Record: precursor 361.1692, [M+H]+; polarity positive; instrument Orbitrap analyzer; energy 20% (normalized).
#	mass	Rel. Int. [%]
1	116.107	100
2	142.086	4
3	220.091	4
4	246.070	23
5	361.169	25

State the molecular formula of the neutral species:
C18H24N4O2S
Label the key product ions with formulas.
246.070 C12H12N3OS+, 220.091 C11H14N3S+, 142.086 C7H12NO2+, 116.107 C6H14NO+
Report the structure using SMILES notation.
CC(C)(c1ccccc1)c1nnc(NC(=O)N2CCCC(CO)C2)s1
